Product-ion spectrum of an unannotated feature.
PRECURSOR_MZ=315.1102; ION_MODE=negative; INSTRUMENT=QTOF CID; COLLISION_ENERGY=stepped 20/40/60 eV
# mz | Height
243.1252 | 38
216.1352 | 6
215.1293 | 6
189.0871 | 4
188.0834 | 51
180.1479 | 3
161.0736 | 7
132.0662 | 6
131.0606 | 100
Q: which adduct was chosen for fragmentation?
[M-H]-
Any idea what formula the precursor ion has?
C15H15N4O4-
Annotate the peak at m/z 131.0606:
C8H7N2-
The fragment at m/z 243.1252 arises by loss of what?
C2O3
What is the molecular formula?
C15H16N4O4
How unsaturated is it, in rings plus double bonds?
10
Substructure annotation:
carboxylic acid, amide, benzene ring, piperazine, pyrazole
Connectivity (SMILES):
Cn1nc(C(=O)N2CCN(C(=O)C(=O)O)CC2)c2ccccc21
